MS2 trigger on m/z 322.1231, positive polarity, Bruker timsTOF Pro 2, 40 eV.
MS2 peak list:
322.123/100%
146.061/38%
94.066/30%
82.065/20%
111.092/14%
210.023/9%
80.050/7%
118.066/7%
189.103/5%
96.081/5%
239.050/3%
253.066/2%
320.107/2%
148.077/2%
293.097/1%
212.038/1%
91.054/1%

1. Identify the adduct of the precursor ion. [M+H]+
2. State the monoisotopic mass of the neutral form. 321.1147
3. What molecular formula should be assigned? C15H19N3O3S
4. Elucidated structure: c1cc(S(=O)(=O)N2CC3CNCC3C2)cc2c1CCNC2=O
